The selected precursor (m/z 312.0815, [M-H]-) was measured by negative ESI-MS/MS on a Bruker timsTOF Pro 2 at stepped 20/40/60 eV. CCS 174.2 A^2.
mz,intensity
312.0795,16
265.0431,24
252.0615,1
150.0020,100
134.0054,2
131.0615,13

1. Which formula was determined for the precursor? C16H14N3O2S-
2. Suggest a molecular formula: C16H15N3O2S
3. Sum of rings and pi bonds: 11
4. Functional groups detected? amide; thioether; benzene ring; pyridine; imidazole
5. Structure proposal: CONC(=O)c1ccccc1SCc1cn2ccccc2n1
